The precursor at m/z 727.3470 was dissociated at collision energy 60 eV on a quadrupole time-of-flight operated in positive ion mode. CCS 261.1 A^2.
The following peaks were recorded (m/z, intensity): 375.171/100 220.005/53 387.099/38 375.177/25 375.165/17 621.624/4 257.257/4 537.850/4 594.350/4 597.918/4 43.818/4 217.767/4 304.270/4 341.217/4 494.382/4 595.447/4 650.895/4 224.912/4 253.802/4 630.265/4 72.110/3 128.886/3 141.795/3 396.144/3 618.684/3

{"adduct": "[2M+Na]+", "formula": "C21H24N2O3", "smiles": "C(C)(=O)N1CCc2cc(C(=O)NC(CC)c3ccc(OC)cc3)ccc21"}
